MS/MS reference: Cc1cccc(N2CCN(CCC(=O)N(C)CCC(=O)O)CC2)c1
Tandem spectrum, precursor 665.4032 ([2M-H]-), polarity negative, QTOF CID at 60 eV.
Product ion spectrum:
{"ions": {"84.045": [17, "C4H6NO-"], "102.055": [100, "C4H8NO2-"], "175.124": [50, "C11H15N2-"], "260.177": [56, "C15H22N3O-"], "332.198": [11, "C18H26N3O3-"]}}
CCS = 271.9
